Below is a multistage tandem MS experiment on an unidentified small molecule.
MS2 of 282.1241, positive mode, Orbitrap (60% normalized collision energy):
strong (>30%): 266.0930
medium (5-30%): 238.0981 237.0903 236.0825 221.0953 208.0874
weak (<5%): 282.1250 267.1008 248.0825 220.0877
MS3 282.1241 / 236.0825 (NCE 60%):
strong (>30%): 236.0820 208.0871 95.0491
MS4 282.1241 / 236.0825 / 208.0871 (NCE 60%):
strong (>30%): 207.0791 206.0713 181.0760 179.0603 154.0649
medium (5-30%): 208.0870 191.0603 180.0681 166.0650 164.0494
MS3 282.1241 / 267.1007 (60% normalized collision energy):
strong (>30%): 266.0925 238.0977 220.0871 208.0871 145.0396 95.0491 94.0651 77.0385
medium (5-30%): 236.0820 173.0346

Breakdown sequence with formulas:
C16H16N3O2+, minus C2H6O gives C14H10N3O+, minus CO gives C13H10N3+
C16H16N3O2+, minus CH3 gives C15H13N3O2+
adduct: [M+H]+
formula: C16H15N3O2
smiles: COc1cc2ncnc(Nc3ccccc3)c2cc1OC
